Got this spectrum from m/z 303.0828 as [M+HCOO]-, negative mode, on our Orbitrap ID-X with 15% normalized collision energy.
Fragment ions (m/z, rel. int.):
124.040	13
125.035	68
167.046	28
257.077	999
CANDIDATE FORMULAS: C12H19O2PS (+1.0 ppm), C9H9F3N6 (+2.0 ppm), C10H14N2O6 (-2.3 ppm); 13 CHNOPSFCl formulas within 5 ppm
FORMULA: C10H14N2O6
NP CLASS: Carbohydrates; Nucleosides; Pyrimidine nucleos(t)ides
NAME: 5-Methyluridine
SMILES: Cc1cn(C2OC(CO)C(O)C2O)c(=O)[nH]c1=O
